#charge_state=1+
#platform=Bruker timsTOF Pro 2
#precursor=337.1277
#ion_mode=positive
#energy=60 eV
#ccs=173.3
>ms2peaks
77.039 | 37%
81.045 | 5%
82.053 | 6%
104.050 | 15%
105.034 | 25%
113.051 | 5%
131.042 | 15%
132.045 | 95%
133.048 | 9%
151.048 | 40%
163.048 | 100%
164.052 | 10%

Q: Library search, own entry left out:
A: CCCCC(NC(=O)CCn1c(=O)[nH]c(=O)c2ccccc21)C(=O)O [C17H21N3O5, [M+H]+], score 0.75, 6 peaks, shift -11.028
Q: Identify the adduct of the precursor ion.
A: [M+H]+
Q: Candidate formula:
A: C16H15F3N4O
Q: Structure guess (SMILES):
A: C#CCNC(=O)c1ccccc1NCc1nccn1CC(F)(F)F
